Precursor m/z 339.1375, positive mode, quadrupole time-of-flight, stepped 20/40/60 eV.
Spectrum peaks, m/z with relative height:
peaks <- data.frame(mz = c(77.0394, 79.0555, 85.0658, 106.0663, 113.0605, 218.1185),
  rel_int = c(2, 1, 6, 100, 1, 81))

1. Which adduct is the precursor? [M+H]+
2. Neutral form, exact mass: 338.1300
3. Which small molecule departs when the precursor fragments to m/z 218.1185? C3H7NO2S
4. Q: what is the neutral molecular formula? C16H22N2O4S
5. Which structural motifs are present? amide, sulfonamide, benzene ring
6. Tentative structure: O=C(Nc1ccc(CS(=O)(=O)NCC=C)cc1)C1CCOCC1
7. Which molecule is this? N-(4-{[(prop-2-en-1-yl)sulfamoyl]methyl}phenyl)oxane-4-carboxamide
